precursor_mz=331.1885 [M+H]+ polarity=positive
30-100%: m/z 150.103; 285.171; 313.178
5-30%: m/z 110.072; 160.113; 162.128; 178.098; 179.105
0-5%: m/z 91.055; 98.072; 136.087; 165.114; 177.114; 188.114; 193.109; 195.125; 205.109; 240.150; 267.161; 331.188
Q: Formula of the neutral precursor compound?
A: C16H22N6O2
Q: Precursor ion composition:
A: C16H23N6O2+
Q: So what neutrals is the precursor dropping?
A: H2O (water) to 313.178
Q: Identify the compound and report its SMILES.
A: Cn1ccc(N2CCCC(n3cc(CC(O)C4CC4)nn3)C2=O)n1
Q: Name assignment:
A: 3-[4-(2-cyclopropyl-2-hydroxyethyl)-1H-1,2,3-triazol-1-yl]-1-(1-methyl-1H-pyrazol-3-yl)piperidin-2-one
Q: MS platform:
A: Bruker timsTOF Pro 2
Q: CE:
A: 20 eV
Q: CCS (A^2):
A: 185.0
